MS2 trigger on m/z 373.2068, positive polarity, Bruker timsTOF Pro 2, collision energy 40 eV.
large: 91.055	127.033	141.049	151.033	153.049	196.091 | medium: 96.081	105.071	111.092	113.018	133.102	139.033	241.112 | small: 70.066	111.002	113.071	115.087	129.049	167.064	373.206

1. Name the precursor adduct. [M+H]+
2. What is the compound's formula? C20H28N4OS
3. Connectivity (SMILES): CC(C)C(NC(=O)CN1CCCN(c2nccs2)CC1)c1ccccc1
